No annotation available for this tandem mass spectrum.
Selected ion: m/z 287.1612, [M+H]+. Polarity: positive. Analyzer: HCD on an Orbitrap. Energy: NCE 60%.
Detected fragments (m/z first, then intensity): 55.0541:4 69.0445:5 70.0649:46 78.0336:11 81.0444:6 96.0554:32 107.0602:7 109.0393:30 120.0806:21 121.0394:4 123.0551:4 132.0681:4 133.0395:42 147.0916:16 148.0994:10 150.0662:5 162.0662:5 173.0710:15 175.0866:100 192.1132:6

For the [M+H]+ case the neutral comes to 287.1612 - 1.0073 = 286.1539 Da.
Against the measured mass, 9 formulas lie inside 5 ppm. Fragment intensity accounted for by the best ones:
C14H26N2S2 +0.6 ppm, 29%
C14H18N6O -1.0 ppm, 100%
C13H22N2O5 +3.7 ppm, 39%
C11H19FN6O2 -5.0 ppm, 57%
Fragment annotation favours C14H18N6O, with a -1.0 ppm error and RDBE of 9.
Fragment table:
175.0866 C10H11N2O+, loss of C4H8N4
173.0710 C10H9N2O+, loss of C4H10N4
147.0916 C9H11N2+, loss of C5H8N4O
133.0395 C7H5N2O+, loss of C7H14N4
96.0554 C4H6N3+, loss of C10H13N3O
78.0336 C5H4N+, loss of C9H15N5O
70.0649 C4H8N+, loss of C10H11N5O; pyrrolinium (proline/pyrrolidine immonium)
Substructure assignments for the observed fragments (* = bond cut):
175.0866 *C(=O)c1ccc(N2CCCC2)nc1
173.0710 *C(=O)c1ccc(N2CCCC2)nc1
147.0916 *c1ccc(N2CCCC2)nc1
133.0395 *CNC(=O)c1ccc(*)nc1
Compound: c1cc(N2CCCC2)ncc1C(=O)NCc1cnn(C)n1; Formula: C14H18N6O
